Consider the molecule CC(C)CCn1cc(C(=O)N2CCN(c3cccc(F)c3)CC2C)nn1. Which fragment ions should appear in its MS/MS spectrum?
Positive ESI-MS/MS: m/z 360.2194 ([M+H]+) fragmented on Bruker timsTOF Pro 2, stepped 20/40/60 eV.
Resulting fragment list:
360.2199 / 69 = C19H27FN5O+
233.1109 / 14
219.0932 / 23 = C12H12FN2O+
193.1140 / 15 = C11H14FN2+
191.0982 / 12 = C11H12FN2+
176.0866 / 14 = C11H11FN+
164.0870 / 12 = C10H11FN+
154.1231 / 14
150.0718 / 18 = C9H9FN+
140.1074 / 100
122.0604 / 16
122.0405 / 14 = C7H5FN+
CCS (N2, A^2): 193.7
